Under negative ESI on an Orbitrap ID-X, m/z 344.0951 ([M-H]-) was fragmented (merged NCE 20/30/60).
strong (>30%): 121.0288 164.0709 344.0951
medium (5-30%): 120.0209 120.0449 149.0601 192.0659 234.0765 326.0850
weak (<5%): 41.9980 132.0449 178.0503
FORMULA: C18H19NO4S
SMILES: COC(=O)c1ccc(C(=O)NCC2(O)CCCc3sccc32)cc1
